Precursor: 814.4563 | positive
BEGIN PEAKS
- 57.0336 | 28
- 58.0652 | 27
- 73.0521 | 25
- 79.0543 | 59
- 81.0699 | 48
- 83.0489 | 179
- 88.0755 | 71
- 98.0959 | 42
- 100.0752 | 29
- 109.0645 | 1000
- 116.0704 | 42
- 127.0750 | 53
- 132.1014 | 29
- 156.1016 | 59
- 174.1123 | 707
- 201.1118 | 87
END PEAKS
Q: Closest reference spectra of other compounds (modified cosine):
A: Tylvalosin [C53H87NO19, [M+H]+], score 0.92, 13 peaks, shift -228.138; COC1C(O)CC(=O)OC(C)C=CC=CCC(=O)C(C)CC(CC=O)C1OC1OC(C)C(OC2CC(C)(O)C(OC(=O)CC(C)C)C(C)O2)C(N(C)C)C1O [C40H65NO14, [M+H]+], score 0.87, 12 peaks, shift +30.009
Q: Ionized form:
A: [M+H]+
Q: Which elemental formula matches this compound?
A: C41H67NO15
Q: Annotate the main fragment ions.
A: 201.1118 C10H17O4+; 174.1123 C8H16NO3+; 109.0645 C7H9O+; 88.0755 C4H10NO+; 83.0489 C5H7O+
Q: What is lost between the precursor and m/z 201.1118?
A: C31H51NO11
Q: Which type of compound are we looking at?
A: Organic oxygen compounds > Organooxygen compounds > Carbohydrates and carbohydrate conjugates
Q: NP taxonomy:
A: Polyketides; Macrolides; Erythromycins
Q: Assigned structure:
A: CCC(=O)OC1CC(=O)OC(C)CC=CC=CC(O)C(C)CC(CC=O)C(OC2OC(C)C(OC3CC(C)(O)C(OC(=O)CC)C(C)O3)C(N(C)C)C2O)C1OC
Q: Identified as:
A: Midecamycin
Q: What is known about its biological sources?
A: Streptomyces mycarofaciens, Streptomyces fradiae
Q: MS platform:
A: Orbitrap ID-X
Q: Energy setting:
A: merged NCE 20/30/60
